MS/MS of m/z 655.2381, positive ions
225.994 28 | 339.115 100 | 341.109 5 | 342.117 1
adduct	[2M+Na]+
neutral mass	316.1245
formula	C17H20N2O2S
rdbe	9
smiles	CCC1CCCCN1C(=O)c1ccc(-c2cccs2)[nH]c1=O
name	3-(2-ethylpiperidine-1-carbonyl)-6-(thiophen-2-yl)-1,2-dihydropyridin-2-one
instrument	Bruker timsTOF Pro 2
collision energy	40 eV
ccs	266.7
